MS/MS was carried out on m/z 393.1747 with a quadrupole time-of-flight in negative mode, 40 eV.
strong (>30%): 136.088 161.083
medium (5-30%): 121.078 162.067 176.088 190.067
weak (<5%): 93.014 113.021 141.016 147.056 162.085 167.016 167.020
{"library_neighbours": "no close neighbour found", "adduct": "[M+HCOO]-", "neutral_mass": "348.1762", "candidate_formulas": "C18H22F2N4O (+0.9 ppm), C12H24F4N4O3 (-5.6 ppm), C17H30Cl2N2O (+8.6 ppm); 45 CHNOPSFCl formulas within 10 ppm", "formula": "C18H22F2N4O", "fragments": "190.067 C11H9FNO-, 176.088 C11H11FN-, 162.067 C8H8N3O-, 161.083 C8H9N4-, 147.056 C8H7N2O-, 136.088 C7H10N3-, 113.021 C6H3F2-, 93.014 C6H2F-", "smiles": "Cc1cc(CNC(=O)NC(c2ccc(F)cc2F)C(C)C)nc(C)n1"}
